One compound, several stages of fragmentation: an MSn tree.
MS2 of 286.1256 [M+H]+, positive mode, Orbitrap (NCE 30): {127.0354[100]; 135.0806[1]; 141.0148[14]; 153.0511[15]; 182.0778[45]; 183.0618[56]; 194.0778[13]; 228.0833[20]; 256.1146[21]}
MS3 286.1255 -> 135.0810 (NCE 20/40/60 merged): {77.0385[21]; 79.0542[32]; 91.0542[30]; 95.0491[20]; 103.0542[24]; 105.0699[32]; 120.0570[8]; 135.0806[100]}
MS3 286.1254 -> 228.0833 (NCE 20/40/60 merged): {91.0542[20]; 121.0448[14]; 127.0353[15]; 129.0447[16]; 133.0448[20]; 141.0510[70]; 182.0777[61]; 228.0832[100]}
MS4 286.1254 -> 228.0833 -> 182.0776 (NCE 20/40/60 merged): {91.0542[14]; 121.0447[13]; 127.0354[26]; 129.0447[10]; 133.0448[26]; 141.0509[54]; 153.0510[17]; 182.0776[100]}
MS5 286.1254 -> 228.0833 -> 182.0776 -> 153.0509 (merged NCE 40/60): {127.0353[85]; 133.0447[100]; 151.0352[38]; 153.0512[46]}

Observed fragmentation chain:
C14H18F2NO3+ -(C3H6O)-> C11H12F2NO2+ -(CH2O2)-> C10H10F2N+ -(CH3N)-> C9H7F2+
FORMULA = C14H17F2NO3
SMILES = CCOC(=O)CNC1CCOC1c1ccc(F)c(F)c1
